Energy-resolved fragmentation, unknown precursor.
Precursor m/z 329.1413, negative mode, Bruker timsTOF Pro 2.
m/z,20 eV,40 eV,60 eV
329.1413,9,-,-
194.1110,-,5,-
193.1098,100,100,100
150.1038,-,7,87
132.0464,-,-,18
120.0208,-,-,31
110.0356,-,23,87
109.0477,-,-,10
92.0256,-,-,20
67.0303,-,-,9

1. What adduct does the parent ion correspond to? [M-H]-
2. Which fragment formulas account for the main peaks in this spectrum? 193.1098 C9H13N4O-, 150.1038 C8H12N3-, 120.0208 C5H2N3O-, 110.0356 C4H4N3O-, 109.0477 C7H6F-, 92.0256 C4H2N3-
3. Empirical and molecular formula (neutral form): C17H19FN4O2
4. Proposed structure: NC(=O)c1cn[nH]c1C1CCCCN1C(=O)Cc1ccccc1F
